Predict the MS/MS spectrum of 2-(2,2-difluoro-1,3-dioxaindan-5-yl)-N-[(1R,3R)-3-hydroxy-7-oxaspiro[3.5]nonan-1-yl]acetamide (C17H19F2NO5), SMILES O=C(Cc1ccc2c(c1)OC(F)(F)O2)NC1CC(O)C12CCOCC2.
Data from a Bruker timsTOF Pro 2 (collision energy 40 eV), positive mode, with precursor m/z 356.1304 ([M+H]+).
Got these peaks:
big peaks, >30%	140.107, 171.025
mid-size peaks, 5-30%	77.039, 79.055, 91.055, 93.070, 95.086, 96.081, 105.070, 122.097, 123.081, 216.047
CCS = 178.7
